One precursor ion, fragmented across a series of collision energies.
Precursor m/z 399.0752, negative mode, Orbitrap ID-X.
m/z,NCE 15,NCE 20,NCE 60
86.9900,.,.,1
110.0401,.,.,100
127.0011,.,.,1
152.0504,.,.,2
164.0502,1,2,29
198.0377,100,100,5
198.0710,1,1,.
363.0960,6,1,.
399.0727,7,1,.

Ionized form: [M+Cl]-. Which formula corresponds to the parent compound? C18H18F2N2O2S. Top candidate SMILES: c1ccc(F)cc1NC(=O)CCSCCC(=O)Nc1cccc(F)c1. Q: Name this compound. 3-{[3-(3-fluoroanilino)-3-oxopropyl]sulfanyl}-N-(3-fluorophenyl)propanamide.
